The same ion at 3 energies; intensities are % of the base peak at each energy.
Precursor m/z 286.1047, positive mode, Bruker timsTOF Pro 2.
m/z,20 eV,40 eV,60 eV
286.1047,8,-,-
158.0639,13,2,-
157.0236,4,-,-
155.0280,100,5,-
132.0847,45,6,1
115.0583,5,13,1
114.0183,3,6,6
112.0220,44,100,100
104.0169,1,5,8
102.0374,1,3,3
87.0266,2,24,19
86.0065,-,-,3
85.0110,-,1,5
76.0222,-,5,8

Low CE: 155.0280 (C6H7N2OS+) most intense. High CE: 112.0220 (C5H6NS+) most intense.
adduct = [M+H]+
formula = C12H19N3OS2
smiles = CC(NC(=O)N1CCSC(C)C1C)c1nccs1
